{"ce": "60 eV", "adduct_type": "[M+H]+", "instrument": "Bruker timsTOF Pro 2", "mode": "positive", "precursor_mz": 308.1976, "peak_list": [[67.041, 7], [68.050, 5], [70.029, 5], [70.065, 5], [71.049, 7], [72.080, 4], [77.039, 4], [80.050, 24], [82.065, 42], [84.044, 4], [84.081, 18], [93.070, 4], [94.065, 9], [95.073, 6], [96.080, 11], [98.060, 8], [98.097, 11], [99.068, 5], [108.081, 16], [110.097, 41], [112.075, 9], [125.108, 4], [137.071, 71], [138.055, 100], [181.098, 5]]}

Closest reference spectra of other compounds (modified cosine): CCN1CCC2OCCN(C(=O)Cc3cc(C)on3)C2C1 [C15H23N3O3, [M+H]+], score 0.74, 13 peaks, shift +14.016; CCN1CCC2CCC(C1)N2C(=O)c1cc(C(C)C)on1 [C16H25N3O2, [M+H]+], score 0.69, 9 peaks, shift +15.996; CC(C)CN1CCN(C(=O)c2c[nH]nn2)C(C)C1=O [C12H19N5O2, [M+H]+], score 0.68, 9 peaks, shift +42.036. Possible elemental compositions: C16H25N3O3 (+2.4 ppm), C14H27F2N3S (+3.1 ppm), C9H22FN9O2 (+7.4 ppm); 14 CHNOPSFCl formulas within 10 ppm. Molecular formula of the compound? C16H25N3O3. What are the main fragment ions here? 138.055 C7H8NO2+; 137.071 C7H9N2O+; 82.065 C5H8N+. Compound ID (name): 3-[(4aS,8aR)-6-ethyl-octahydro-2H-pyrido[4,3-b][1,4]oxazine-4-carbonyl]-5-propyl-1,2-oxazole. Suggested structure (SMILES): CCCc1cc(C(=O)N2CCOC3CCN(CC)CC32)no1.
